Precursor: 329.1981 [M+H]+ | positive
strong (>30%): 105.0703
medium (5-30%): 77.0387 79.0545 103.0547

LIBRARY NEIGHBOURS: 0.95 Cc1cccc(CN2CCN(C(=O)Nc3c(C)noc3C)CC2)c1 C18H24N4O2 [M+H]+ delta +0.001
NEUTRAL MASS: 328.1899
CANDIDATE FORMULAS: C13H27F3N4S (-0.1 ppm), C11H24N10S (+0.6 ppm), C18H24N4O2 (+2.7 ppm), C10H28N6O4S (+4.7 ppm), C11H21FN10O (+7.4 ppm); 29 CHNOPSFCl formulas within 10 ppm
FORMULA: C18H24N4O2
FRAGMENTS: 105.0703 C8H9+, 103.0547 C8H7+, 79.0545 C6H7+, 77.0387 C6H5+
DIAGNOSTIC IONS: 77.0387 = phenyl
RDBE: 9
SMILES: CCCN(Cc1ccc(C)cc1)C(=O)NCc1nc(C2CC2)no1
INSTRUMENT: Bruker timsTOF Pro 2
COLLISION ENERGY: stepped 20/40/60 eV
CCS: 182.8
